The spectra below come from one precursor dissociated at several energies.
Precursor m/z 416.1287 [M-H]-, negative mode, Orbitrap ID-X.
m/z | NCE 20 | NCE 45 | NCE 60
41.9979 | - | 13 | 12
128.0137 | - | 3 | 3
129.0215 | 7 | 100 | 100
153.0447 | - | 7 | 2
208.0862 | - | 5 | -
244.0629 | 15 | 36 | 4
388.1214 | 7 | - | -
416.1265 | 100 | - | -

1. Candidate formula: C23H20ClN5O
2. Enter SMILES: Cc1nn(Cc2cccc(C(=O)NN=Cc3cccc4cccnc34)c2)c(C)c1Cl
